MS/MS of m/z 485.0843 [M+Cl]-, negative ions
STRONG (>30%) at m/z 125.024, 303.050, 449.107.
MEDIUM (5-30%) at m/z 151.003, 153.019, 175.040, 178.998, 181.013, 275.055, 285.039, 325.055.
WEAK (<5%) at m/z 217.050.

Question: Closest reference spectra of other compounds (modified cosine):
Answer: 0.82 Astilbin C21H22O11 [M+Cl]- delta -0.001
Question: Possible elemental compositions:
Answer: C27H24Cl2O2 (-1.0 ppm), C15H26ClF3N4O2S2 (+2.5 ppm), C16H26Cl2F2N2O6 (+2.9 ppm), C21H22O11 (-2.9 ppm); 165 CHNOPSFCl formulas within 5 ppm
Question: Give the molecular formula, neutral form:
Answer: C21H22O11
Question: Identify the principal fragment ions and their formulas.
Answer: 449.107 C21H21O11-, 275.055 C14H11O6-, 181.013 C8H5O5-, 178.998 C8H3O5-, 175.040 C10H7O3-, 153.019 C7H5O4-, 151.003 C7H3O4-, 125.024 C6H5O3-
Question: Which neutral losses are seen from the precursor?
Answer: ClH (hydrogen chloride) to 449.107
Question: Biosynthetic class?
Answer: Shikimates and Phenylpropanoids > Flavonoids > Dihydroflavonols
Question: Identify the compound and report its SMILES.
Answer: CC1OC(Oc2cc(O)c3c(c2)OC(c2ccc(O)c(O)c2)C(O)C3=O)C(O)C(O)C1O
Question: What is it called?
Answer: Taxifolin 7-O-rhamnoside
Question: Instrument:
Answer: Orbitrap ID-X
Question: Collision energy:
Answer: stepped or merged NCE 15/20/60
